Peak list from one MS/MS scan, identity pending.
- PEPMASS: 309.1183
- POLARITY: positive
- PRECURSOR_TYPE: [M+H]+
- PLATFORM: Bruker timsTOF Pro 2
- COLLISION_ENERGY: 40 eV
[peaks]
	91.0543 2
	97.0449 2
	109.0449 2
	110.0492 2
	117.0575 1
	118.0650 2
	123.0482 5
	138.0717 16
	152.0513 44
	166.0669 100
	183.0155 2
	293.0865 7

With [M+H]+ as the ion type, we get M = 309.1183 - 1.0073 = 308.1110.
10 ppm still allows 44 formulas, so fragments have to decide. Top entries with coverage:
C14H17FN4OS +1.0 ppm, 100%
C11H18F2N4O2S -2.7 ppm, 100%
C16H15F3N2O -8.5 ppm, 100%
Both C14H17FN4OS and C16H15F3N2O account for the product ions equally. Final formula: C14H17FN4OS (+1.0 ppm, RDBE 8).
Working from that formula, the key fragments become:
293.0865 C13H14FN4OS+, loss of CH4
166.0669 C9H9FNO+, loss of C5H9N3S
152.0513 C8H7FNO+, loss of C6H11N3S
138.0717 C8H9FN+, loss of C6H9N3OS
123.0482 C7H6FN+, loss of C7H12N3OS
The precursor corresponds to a C14H17FN4OS species with structure CC(C)c1nnc(NC(=O)c2ccc(N(C)C)c(F)c2)s1.
